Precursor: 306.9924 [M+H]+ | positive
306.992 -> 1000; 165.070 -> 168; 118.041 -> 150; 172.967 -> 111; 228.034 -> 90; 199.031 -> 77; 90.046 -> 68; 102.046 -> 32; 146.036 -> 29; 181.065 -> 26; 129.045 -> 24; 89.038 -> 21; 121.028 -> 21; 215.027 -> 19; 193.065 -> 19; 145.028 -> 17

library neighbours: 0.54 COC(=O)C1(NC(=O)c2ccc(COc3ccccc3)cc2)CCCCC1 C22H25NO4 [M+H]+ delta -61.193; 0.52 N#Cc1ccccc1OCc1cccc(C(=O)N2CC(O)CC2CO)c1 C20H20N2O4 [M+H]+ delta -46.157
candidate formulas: C15H8Cl2O3 (+0.2 ppm), C13H10Cl2F2S (+0.9 ppm), C8HF3N4O6 (+1.0 ppm), C7H8F2O9S (-1.9 ppm), C9H11ClF3O2PS (-2.2 ppm); 35 CHNOPSFCl formulas within 5 ppm
formula: C15H8Cl2O3
fragments: 228.034 C14H9ClO+; 118.041 C8H6O+; 102.046 C8H6+
smiles: O=c1cc(Oc2c(Cl)cccc2Cl)c2ccccc2o1
instrument: Orbitrap ID-X
collision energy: merged NCE 20/60
